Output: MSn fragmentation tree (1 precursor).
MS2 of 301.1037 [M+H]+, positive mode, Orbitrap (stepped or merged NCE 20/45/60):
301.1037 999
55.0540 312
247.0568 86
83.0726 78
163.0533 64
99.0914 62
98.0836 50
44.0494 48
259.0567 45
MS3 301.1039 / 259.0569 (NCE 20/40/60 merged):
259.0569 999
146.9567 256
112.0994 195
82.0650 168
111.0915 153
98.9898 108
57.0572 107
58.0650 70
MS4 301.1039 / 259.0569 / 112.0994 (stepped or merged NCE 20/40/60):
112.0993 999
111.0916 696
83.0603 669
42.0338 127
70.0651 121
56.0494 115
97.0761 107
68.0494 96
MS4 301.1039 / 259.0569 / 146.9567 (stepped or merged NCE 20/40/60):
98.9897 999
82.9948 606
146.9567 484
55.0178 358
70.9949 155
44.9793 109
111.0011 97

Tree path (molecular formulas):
C13H21N2O2S2+, minus C3H6 gives C10H15N2O2S2+, minus C4H3O2S2 gives C6H12N2+
C13H21N2O2S2+, minus C3H6 gives C10H15N2O2S2+, minus C6H12N2 gives C4H3O2S2+
Q: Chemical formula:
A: C13H20N2O2S2
Q: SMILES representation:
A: O=S(=O)(c1cccs1)N1CCCN(C2CCC2)CC1
